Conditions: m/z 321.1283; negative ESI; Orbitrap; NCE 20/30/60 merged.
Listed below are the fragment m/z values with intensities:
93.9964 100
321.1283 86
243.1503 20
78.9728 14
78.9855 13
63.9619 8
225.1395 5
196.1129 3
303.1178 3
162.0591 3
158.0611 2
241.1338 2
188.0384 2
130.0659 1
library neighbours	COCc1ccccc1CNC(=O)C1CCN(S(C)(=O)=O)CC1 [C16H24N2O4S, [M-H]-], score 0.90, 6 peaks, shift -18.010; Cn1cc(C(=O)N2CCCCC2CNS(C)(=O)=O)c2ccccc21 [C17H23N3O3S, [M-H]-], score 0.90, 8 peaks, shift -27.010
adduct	[M-H]-
formula	C16H22N2O3S
fragments	243.1503 C15H19N2O-; 93.9964 CH4NO2S-; 78.9855 CH3O2S-; 78.9728 HNO2S-; 63.9619 O2S-
smiles	CS(=O)(=O)N1CCC(C(=O)NC2(c3ccccc3)CC2)CC1
